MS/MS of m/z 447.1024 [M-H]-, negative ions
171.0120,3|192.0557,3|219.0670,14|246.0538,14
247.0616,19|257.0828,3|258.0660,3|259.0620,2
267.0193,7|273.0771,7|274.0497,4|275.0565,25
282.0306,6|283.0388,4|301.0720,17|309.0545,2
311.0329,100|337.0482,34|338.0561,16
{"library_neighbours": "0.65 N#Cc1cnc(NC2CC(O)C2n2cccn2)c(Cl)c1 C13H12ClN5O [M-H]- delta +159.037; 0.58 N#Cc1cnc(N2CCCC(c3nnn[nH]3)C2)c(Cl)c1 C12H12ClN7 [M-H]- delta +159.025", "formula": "C24H18ClFN4O2", "precursor_ion": "C24H17ClFN4O2-", "fragments": "337.0482 C17H10ClN4O2-, 311.0329 C15H8ClN4O2-, 275.0565 C15H7N4O2-", "smiles": "C=CC(=O)Nc1ccc2ncnc(Nc3ccc(OCc4cccc(F)c4)c(Cl)c3)c2c1", "name": "Allitinib", "instrument": "Orbitrap ID-X", "collision_energy": "NCE 60%"}
